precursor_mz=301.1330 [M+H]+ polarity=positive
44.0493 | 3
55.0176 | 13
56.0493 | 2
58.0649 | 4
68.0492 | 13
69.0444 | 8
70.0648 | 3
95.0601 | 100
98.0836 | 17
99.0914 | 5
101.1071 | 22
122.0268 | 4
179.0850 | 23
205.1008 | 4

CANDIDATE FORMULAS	C12H20N4O3S (+0.4 ppm), C11H22ClFN2O4 (+1.7 ppm), C15H16F4N2 (+2.5 ppm), C9H21FN4O4S (-3.4 ppm); 18 CHNOPSFCl formulas within 5 ppm
FORMULA	C12H20N4O3S
FRAGMENTS	179.0850 C6H15N2O2S+, 101.1071 C5H13N2+, 99.0914 C5H11N2+, 98.0836 C5H10N2+, 95.0601 C5H7N2+, 69.0444 C3H5N2+, 68.0492 C4H6N+, 55.0176 C3H3O+
SMILES	CC(C(=O)N1CCCN(S(C)(=O)=O)CC1)n1cccn1
INSTRUMENT	Orbitrap ID-X
COLLISION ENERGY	NCE 60
